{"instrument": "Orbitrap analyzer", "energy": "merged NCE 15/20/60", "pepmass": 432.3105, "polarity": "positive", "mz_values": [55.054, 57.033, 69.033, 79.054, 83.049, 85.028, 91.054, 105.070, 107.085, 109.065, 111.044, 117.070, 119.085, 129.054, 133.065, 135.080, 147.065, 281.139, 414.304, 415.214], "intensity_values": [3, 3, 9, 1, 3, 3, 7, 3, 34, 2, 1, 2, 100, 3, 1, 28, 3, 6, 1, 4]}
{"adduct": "[M+H-H2O]+", "formula": "C26H43NO5", "smiles": "C12CCC3C(CC(O)C4(C)C(C(C)CCC(=O)NCC(=O)O)CCC34)C1(C)CCC(O)C2", "name": "Glycodeoxycholic acid"}
